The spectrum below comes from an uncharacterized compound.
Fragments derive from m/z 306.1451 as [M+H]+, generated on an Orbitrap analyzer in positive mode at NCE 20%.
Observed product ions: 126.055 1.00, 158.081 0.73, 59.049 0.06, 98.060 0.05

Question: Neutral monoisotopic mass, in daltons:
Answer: 305.1376
Question: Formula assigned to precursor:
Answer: C15H20N3O4+
Question: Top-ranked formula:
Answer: C15H19N3O4
Question: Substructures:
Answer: amide; methoxy; benzene ring
Question: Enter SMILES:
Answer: o1nc(-c2ccc(OC)cc2)nc1CCC(=O)NCCOC
